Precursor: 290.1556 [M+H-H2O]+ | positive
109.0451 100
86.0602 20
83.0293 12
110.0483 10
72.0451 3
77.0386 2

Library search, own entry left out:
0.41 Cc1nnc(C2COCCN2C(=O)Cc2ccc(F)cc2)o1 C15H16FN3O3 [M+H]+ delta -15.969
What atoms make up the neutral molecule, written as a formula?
C17H22FNO3
Key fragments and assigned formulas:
109.0451 C7H6F+; 86.0602 C4H8NO+; 72.0451 C3H6NO+
Canonical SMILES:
O=C(Cc1ccc(F)cc1)N1CCOCC1C1CCCC1O
Title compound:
2-(4-fluorophenyl)-1-[3-(2-hydroxycyclopentyl)morpholin-4-yl]ethan-1-one
Instrument:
Bruker timsTOF Pro 2
Which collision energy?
60 eV
Collision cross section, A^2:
163.6
